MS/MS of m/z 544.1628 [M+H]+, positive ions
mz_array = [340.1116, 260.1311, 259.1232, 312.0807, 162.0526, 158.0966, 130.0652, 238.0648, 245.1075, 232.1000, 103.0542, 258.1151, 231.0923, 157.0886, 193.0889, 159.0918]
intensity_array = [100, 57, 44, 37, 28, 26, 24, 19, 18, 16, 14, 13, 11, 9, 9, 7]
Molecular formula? C26H24F3N5O3S
Fragment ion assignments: 340.1116 C18H18N3O2S+, 245.1075 C17H13N2+, 238.0648 C10H12N3O2S+, 162.0526 C7H7F3N+, 159.0918 C10H11N2+
Total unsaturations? 16
Proposed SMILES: NS(=O)(=O)c1ccc(-n2nc(CCCNC(=O)Nc3ccc(C(F)(F)F)cc3)cc2-c2ccccc2)cc1
Compound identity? PTUPB
Which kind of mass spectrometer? Orbitrap ID-X
Energy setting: NCE 60
